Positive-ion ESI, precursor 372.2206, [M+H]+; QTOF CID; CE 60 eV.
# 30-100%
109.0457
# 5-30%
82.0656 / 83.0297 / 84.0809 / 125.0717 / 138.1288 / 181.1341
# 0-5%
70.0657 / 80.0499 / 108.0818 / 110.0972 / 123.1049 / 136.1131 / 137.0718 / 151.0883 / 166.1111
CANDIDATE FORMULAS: C19H31ClFN3O (-1.7 ppm), C20H26FN5O (+3.2 ppm), C18H36Cl2FNO (-6.7 ppm), C19H30FNO5 (+6.8 ppm), C15H29N7O2S (+8.0 ppm); 41 CHNOPSFCl formulas within 10 ppm
FORMULA: C20H26FN5O
PRECURSOR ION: C20H27FN5O+
GROUPS: tertiary amine, urea, benzene ring, piperidine, pyrazole, aryl fluoride
NAME: 3-{1-[(4-fluorophenyl)methyl]-1H-pyrazol-5-yl}-1-[1-(2-methylprop-2-en-1-yl)piperidin-4-yl]urea
SMILES: C=C(C)CN1CCC(NC(=O)Nc2ccnn2Cc2ccc(F)cc2)CC1
